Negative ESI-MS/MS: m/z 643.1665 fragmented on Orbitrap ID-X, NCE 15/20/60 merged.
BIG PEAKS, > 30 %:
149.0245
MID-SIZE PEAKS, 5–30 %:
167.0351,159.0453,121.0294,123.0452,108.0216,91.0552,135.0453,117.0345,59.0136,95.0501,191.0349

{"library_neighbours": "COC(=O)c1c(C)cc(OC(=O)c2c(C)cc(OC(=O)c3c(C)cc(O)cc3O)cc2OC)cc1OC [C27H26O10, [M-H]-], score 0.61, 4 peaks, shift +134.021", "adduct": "[M+HCOO]-", "formula": "C30H30O13", "fragments": "167.0351 C8H7O4-; 159.0453 C10H7O2-; 149.0245 C8H5O3-; 123.0452 C7H7O2-; 121.0294 C7H5O2-", "class": "Saccharolipids", "np_class": "Shikimates and Phenylpropanoids; Phenylethanoids (C6-C2)", "name": "Jacaglabroside b", "smiles": "C1(O)C(O)C(COC(=O)CC2(O)C=CC(=O)C=C2)OC(OC(=O)CC2(O)C=CC(=O)C=C2)C1OC(=O)Cc1ccccc1", "reported_from": "Jacaranda glabra"}
